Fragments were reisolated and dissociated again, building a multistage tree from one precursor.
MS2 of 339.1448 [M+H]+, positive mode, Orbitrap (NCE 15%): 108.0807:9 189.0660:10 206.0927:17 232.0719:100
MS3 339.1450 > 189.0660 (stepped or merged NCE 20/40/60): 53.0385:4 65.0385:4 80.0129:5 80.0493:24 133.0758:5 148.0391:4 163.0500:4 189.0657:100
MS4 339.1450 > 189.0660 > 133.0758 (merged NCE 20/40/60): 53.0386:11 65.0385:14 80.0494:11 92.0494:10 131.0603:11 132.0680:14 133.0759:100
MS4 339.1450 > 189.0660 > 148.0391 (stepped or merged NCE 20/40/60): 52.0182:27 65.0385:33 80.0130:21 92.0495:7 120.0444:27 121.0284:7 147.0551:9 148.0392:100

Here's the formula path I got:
C18H19N4O3+ -(C8H10N2O)-> C10H9N2O2+ -(C2O2)-> C8H9N2+
C18H19N4O3+ -(C8H10N2O)-> C10H9N2O2+ -(C2H3N)-> C8H6NO2+
Formula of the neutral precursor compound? C18H18N4O3
Connectivity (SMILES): c1cc(C)cc(NC(=O)NCCn2nc(-c3ccco3)ccc2=O)c1
